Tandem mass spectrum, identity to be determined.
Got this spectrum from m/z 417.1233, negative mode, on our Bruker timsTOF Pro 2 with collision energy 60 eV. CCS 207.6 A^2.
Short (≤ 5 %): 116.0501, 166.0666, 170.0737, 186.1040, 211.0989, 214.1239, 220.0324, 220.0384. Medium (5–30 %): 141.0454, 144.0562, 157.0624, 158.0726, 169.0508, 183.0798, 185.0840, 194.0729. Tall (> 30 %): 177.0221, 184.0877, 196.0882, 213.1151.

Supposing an [M-H]- ion, M works out to 417.1233 + 1.0073 = 418.1306 Da.
10 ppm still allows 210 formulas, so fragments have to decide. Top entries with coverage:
C21H19N6O2P -0.3 ppm, 100%
C22H19ClN6O -0.7 ppm, 100%
C20H15FN8O2 +0.9 ppm, 100%
Fragment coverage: C22H19ClN6O equals C21H19N6O2P. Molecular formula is C22H19ClN6O (-0.7 ppm, RDBE 16).
Can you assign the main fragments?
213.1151 C12H13N4-, loss of C10H5ClN2O
196.0882 C12H10N3-, loss of C10H8ClN3O
194.0729 C12H8N3-, loss of C10H10ClN3O
185.0840 C10H9N4-, loss of C12H9ClN2O
184.0877 C11H10N3-, loss of C11H8ClN3O
177.0221 C9H6ClN2-, loss of C13H12N4O
169.0508 C9H5N4-, loss of C13H13ClN2O
158.0726 C9H8N3-, loss of C13H10ClN3O
144.0562 C8H6N3-, loss of C14H12ClN3O
Give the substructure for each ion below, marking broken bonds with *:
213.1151 *N1CCCC1c1nc(-c2ccccc2)n[nH]1
196.0882 *CCCC(*)c1nc(-c2ccccc2)n[nH]1
184.0877 *CCC(*)c1nc(-c2ccccc2)n[nH]1
177.0221 *c1cc(-c2ccccc2Cl)[nH]n1
The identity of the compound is c1cccc(-c2cc(C(=O)N3CCCC3c3nc(-c4ccccc4)n[nH]3)n[nH]2)c1Cl, formula C22H19ClN6O.
Isomeric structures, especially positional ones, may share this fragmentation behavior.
